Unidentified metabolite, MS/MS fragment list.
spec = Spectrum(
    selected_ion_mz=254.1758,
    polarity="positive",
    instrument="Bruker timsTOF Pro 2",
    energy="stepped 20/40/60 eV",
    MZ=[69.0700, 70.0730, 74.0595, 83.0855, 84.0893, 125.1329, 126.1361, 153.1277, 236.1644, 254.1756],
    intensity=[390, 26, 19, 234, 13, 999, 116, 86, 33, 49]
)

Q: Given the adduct [M+H]+, what is the neutral mass? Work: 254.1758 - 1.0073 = 253.1685 Da.
Even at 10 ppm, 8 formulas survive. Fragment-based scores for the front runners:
C7H23N7OS +0.2 ppm, 35%
C14H23NO3 +2.9 ppm, 92%
C12H25F2NS +3.7 ppm, 85%
C12H20FN5 -6.9 ppm, 86%
C8H24N5O2P +7.0 ppm, 40%
Peak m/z 236.1644 is consistent with C14H22NO2+, a subformula of C14H23NO3 but not of C12H20FN5.
Since C14H23NO3 explains more fragment intensity than any rival, it was chosen (+2.9 ppm, RDBE 4).
Can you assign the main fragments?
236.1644 C14H22NO2+, loss of water (H2O)
153.1277 C10H17O+, loss of C4H7NO2
125.1329 C9H17+, loss of C5H7NO3
83.0855 C6H11+, loss of C8H13NO3
69.0700 C5H9+, loss of C9H15NO3
Interpreted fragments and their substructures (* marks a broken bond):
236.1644 *CCC(NC(=O)C1CC(C)CC(C)(C)C1)C(*)=O
153.1277 *C(=O)C1CC(C)CC(C)(C)C1
125.1329 *C1CC(C)CC(C)(C)C1
83.0855 *C(C)CC(*)(C)C
Answer: 3,3,5-trimethyl-N-[(3S)-2-oxooxolan-3-yl]cyclohexane-1-carboxamide; C14H23NO3; O=C1OCCC1NC(=O)C1CC(C)CC(C)(C)C1
